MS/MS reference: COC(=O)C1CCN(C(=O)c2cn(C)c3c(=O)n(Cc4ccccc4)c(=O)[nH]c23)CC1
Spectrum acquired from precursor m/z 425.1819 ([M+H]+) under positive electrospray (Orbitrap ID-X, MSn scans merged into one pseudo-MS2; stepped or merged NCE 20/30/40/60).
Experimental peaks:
**S >30%** 65.0385, 91.0541, 282.0874, 300.0980
**M 5-30%** 149.0345, 167.0451, 204.0404, 211.0866, 239.0816, 425.1817
**W <5%** 51.0229, 94.0287
